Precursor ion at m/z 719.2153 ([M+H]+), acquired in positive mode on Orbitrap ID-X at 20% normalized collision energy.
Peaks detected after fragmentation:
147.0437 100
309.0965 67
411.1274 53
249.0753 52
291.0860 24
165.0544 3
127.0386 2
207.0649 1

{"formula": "C34H38O17", "smiles": "COc1cc(-c2c(C)cc(OC3OC(CO)C(O)C(O)C3O)cc2OC2OC(CO)C(O)C(O)C2OC(=O)C=Cc2ccc(O)cc2)oc(=O)c1", "name": "Aloenin B"}
